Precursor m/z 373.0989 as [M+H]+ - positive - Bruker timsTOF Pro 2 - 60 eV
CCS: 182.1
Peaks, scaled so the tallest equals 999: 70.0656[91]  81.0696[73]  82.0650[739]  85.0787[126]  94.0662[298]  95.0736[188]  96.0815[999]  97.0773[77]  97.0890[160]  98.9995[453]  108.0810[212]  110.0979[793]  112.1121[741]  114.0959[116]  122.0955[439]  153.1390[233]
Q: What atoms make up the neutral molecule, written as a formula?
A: C16H21ClN2O4S
Q: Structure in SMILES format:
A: CN1CCCC2(CCN(S(=O)(=O)c3ccc(C(=O)O)cc3Cl)C2)C1
Q: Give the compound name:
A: 3-chloro-4-({7-methyl-2,7-diazaspiro[4.5]decan-2-yl}sulfonyl)benzoic acid
